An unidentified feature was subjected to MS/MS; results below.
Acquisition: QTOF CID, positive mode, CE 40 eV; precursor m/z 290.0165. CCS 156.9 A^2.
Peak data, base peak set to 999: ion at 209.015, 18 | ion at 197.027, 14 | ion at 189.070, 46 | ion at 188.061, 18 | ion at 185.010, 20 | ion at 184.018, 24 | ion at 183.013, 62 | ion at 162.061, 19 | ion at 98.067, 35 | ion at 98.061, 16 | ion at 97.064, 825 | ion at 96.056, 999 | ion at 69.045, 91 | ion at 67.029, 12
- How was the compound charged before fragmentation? [M+H]+
- Molecule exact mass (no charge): 289.0088
- Suggest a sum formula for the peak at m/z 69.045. C3H5N2+
- Provide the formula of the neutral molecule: C10H9ClFN3O2S
- What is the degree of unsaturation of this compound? 7
- Functional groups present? aniline nitrogen, sulfonamide, benzene ring, pyrazole, aryl fluoride, aryl chloride
- Name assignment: 4-chloro-2-fluoro-N-(1-methyl-1H-pyrazol-3-yl)benzene-1-sulfonamide
- Inferred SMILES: Cn1ccc(NS(=O)(=O)c2ccc(Cl)cc2F)n1
